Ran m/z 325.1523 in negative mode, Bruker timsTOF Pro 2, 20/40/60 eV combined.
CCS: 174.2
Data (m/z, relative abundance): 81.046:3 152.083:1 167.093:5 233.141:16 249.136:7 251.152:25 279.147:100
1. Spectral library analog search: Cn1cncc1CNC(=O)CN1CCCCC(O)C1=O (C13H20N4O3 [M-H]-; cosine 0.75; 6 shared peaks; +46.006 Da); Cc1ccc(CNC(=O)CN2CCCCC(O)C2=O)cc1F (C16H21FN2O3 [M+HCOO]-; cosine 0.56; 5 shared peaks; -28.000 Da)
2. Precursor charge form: [M+HCOO]-
3. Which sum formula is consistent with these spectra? C13H20N4O3
4. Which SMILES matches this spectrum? Cn1nccc1CNC(=O)CN1CCCCC(O)C1=O
